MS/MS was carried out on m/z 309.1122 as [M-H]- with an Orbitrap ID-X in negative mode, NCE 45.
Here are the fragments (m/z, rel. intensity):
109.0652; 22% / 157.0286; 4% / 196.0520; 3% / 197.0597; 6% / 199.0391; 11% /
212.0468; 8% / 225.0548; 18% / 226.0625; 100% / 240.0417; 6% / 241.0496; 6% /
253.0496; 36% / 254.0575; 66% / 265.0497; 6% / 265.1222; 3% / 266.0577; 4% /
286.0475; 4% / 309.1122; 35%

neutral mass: 310.1205
candidate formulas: C7H18F4N6OS (-1.3 ppm), C13H27O2PS2 (+1.5 ppm), C19H18O4 (-3.3 ppm), C10H20FN4O4P (-3.7 ppm); 24 CHNOPSFCl formulas within 5 ppm
formula: C19H18O4
fragments: 254.0575 C15H10O4-, 253.0496 C15H9O4-, 226.0625 C14H10O3-, 225.0548 C14H9O3-, 212.0468 C13H8O3-
np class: Shikimates and Phenylpropanoids; Isoflavonoids
smiles: CC(C)=CCc1c(O)cc(-c2cc3ccc(O)cc3o2)cc1O
name: Moracin C
main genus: Morus
